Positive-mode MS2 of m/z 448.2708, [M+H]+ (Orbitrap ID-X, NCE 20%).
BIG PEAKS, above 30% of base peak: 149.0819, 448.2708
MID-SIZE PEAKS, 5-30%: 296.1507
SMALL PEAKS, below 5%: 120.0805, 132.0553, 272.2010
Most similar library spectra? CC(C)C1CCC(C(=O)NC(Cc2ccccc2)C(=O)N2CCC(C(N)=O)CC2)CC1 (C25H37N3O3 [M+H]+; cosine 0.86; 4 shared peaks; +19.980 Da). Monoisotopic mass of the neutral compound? 447.2634. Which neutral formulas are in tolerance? C26H33N5O2 (+0.2 ppm), C25H37NO6 (+3.2 ppm), C17H40Cl2FN7O (-4.5 ppm); 38 CHNOPSFCl formulas within 5 ppm. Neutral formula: C26H33N5O2. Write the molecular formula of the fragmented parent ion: C26H34N5O2+. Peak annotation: 296.1507 C16H18N5O+; 149.0819 C7H9N4+; 132.0553 C7H6N3+; 120.0805 C8H10N+. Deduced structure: CC(C)C1CCC(C(=O)NC(Cc2ccccc2)C(=O)NCc2nnc3ccccn23)CC1.
